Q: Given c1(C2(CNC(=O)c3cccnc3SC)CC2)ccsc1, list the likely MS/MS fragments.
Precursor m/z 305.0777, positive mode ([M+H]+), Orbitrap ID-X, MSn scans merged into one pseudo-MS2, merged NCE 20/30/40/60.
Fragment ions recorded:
Large: 78.0337 [C5H4N+]; 96.0442 [C5H6NO+]; 124.0213 [C6H6NS+]; 152.0163 [C7H6NOS+]
Medium: 51.0229 [C4H3+]; 80.0493 [C5H6N+]; 109.0104 [C6H5S+]; 137.0418 [C8H9S+]
